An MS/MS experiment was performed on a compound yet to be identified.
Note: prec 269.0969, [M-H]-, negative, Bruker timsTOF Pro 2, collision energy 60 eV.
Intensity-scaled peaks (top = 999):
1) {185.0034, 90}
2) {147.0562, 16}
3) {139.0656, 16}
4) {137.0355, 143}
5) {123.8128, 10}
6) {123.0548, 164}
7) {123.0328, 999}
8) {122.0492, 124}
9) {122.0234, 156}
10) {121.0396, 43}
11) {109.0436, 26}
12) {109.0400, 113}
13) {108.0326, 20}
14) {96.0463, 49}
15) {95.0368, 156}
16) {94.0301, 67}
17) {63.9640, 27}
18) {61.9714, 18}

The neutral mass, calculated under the [M-H]- assumption, is 269.0969 + 1.0073 = 270.1042 Da.
Of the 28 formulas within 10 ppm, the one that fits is C12H18N2O3S (+1.3 ppm, RDBE 5).
Working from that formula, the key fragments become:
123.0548 C6H7N2O-, loss of C6H10O2S
122.0492 C6H6N2O-, loss of C6H11O2S
121.0396 C6H5N2O-, loss of C6H12O2S
109.0400 C5H5N2O-, loss of C7H12O2S
96.0463 C5H6NO-, loss of C7H11NO2S
95.0368 C5H5NO-, loss of C7H12NO2S
94.0301 C5H4NO-, loss of C7H13NO2S
Q: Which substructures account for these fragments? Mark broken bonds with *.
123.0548 *Nc1c[nH]c(=O)c(C)c1
122.0492 *Nc1c[nH]c(=O)c(C)c1
121.0396 *Nc1c[nH]c(=O)c(C)c1
109.0400 *Nc1c[nH]c(=O)c(*)c1
Final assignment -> N-(5-methyl-6-oxo-1,6-dihydropyridin-3-yl)-2-(1-methylcyclopropyl)ethane-1-sulfonamide, C12H18N2O3S, Cc1cc(NS(=O)(=O)CCC2(C)CC2)c[nH]c1=O
